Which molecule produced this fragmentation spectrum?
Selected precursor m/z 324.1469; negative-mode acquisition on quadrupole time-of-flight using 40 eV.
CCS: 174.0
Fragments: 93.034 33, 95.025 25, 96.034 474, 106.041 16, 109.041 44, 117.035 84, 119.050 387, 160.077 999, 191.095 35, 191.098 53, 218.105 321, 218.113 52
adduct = [M-H]-
neutral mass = 325.1539
precursor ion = C17H18N5O2-
formula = C17H19N5O2
rdbe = 11
smiles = CC(NC(=O)NCc1nnc2n1CCC2)c1cc2ccccc2o1
